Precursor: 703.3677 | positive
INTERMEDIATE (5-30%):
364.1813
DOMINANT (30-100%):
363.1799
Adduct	[2M+Na]+
Formula	C19H24N4O2
Fragments	363.1799 C19H24N4NaO2+
Instrument	Bruker timsTOF Pro 2
Collision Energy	stepped 20/40/60 eV
Ccs	276.7
